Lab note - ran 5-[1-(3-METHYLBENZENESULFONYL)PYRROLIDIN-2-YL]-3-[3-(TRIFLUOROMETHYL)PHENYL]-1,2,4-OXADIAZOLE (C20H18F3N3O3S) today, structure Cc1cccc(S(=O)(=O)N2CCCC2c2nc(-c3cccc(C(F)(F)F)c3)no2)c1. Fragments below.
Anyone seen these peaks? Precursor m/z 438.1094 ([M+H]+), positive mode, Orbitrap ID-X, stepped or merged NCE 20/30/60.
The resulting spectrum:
- 30-100%: 109.0646 224.0741
- 5-30%: 91.0539 119.0602 155.0160
- 0-5%: 65.0383
